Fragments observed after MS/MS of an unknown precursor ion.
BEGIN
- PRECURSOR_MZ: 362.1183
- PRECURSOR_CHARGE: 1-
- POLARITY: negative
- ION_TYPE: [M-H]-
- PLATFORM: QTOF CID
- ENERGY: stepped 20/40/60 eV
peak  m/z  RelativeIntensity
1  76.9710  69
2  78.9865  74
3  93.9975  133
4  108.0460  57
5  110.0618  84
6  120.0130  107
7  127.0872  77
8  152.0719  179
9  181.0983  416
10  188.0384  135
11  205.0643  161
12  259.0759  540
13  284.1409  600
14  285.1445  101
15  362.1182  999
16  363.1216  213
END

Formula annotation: C17H21N3O4S. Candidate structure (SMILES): CS(=O)(=O)N1CCCC(C(=O)NCc2cc(-c3ccccc3)no2)C1.
